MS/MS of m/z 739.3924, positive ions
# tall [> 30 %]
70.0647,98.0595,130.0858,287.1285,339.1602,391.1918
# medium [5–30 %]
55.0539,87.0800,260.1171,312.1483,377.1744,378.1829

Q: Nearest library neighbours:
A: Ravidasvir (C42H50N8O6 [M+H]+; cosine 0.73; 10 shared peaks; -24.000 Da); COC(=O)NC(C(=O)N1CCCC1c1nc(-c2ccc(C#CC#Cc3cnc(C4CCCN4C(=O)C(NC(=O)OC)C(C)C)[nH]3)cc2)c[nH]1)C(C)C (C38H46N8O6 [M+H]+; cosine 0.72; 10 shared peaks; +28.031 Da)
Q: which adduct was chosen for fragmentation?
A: [M+H]+
Q: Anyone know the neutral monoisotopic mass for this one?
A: 738.3853
Q: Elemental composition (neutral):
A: C40H50N8O6
Q: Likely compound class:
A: Amino acids, peptides, and analogues
Q: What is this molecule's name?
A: Daclatasvir
Q: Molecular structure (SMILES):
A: c1cc(-c2cnc(C3CCCN3C(=O)C(NC(=O)OC)C(C)C)[nH]2)ccc1-c1ccc(-c2cnc(C3CCCN3C(=O)C(NC(=O)OC)C(C)C)[nH]2)cc1
Q: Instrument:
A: Orbitrap ID-X
Q: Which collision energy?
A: 60% (normalized)
